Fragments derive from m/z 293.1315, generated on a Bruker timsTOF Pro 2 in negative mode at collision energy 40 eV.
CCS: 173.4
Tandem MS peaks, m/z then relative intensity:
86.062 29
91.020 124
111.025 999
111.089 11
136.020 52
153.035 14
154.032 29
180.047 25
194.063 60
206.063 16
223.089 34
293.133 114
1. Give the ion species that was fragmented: [M-H]-
2. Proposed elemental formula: C15H19FN2O3
3. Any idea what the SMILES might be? CC(C)C(=O)N1CCC(NC(=O)c2cc(F)ccc2O)C1
4. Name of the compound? 5-fluoro-2-hydroxy-N-[1-(2-methylpropanoyl)pyrrolidin-3-yl]benzamide
